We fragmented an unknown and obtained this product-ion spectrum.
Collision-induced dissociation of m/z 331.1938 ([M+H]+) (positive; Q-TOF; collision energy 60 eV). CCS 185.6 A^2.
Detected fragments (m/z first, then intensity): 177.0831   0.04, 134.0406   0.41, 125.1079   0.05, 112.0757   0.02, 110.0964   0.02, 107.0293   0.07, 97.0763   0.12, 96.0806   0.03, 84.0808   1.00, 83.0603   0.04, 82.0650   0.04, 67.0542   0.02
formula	C18H23FN4O
rdbe	9
groups	lactam; tertiary amine; nitrile; benzene ring; piperazine; aryl fluoride
name	2-fluoro-4-{[4-(2-oxoazepan-3-yl)piperazin-1-yl]methyl}benzonitrile
smiles	N#Cc1ccc(CN2CCN(C3CCCCNC3=O)CC2)cc1F
